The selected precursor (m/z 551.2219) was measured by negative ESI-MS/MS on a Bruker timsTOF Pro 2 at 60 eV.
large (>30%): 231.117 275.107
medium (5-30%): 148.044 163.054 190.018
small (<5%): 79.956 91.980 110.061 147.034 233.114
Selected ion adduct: [2M-H]-. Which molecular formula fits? C11H20N2O4S. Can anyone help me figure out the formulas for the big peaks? 275.107 C11H19N2O4S-, 231.117 C10H19N2O2S-, 190.018 C6H8NO4S-, 163.054 C5H11N2O2S-, 148.044 C5H10NO2S-, 91.980 CH2NO2S-. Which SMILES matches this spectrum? C1CCCCN1S(=O)(=O)N1CCC(C(=O)O)CC1.
